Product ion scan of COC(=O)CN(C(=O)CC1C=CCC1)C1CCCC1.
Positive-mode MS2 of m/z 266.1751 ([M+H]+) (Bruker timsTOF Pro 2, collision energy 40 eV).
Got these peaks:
65.039 8
67.055 82
69.070 8
79.054 20
81.070 65
88.040 4
90.055 100
95.085 4
98.096 4
109.065 11
138.092 5
158.119 28
Ion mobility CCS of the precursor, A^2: 160.4
